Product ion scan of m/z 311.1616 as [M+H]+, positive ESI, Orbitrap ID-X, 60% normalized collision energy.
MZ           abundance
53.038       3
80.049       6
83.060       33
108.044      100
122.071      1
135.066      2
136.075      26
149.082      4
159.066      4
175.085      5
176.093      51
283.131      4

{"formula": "C16H18N6O", "fragments": "283.131 C14H15N6O+; 176.093 C8H10N5+; 175.085 C8H9N5+; 159.066 C8H7N4+; 136.075 C8H10NO+; 108.044 C6H6NO+; 83.060 C4H7N2+; 80.049 C5H6N+", "neutral_losses": "C2H4 (ethylene) to 283.131", "smiles": "CCOc1ccc(CNc2cc(-n3ccnc3C)ncn2)cn1", "name": "N-[(6-ethoxypyridin-3-yl)methyl]-6-(2-methyl-1H-imidazol-1-yl)pyrimidin-4-amine"}
